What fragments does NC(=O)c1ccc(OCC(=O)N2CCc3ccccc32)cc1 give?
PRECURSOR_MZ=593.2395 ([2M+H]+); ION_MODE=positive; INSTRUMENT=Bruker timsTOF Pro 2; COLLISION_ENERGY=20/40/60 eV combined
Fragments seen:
#1 119.0728: 3% <C8H9N+>
#2 120.0808: 3% <C8H10N+>
#3 132.0814: 11% <C9H10N+>
#4 150.0552: 3% <C8H8NO2+>
#5 160.0768: 2% <C10H10NO+>
#6 280.0962: 2% <C17H14NO3+>
#7 297.1242: 100% <C17H17N2O3+>
